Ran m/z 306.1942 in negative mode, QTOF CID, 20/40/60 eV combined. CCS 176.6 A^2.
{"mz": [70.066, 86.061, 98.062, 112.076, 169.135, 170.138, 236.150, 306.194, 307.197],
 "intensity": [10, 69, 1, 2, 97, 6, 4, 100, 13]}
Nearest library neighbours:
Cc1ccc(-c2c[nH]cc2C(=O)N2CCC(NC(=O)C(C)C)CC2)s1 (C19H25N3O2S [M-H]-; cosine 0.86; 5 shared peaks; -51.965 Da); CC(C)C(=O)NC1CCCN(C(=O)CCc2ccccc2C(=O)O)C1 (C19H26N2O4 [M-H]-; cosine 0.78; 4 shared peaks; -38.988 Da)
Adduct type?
[M-H]-
Formula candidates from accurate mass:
C15H25N5O2 (+2.1 ppm), C14H30ClN3O2 (-3.8 ppm), C10H26ClN9 (+4.9 ppm), C12H29N5O2S (-8.9 ppm); 9 CHNOPSFCl formulas within 10 ppm
Formula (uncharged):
C15H25N5O2
Q: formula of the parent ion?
C15H24N5O2-
Formula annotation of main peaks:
236.150 C11H18N5O-, 169.135 C9H17N2O-, 86.061 C4H8NO-, 70.066 C4H8N-
Canonical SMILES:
CCCC(=O)N1CCCN(C(=O)Nc2cc(C)nn2C)CC1
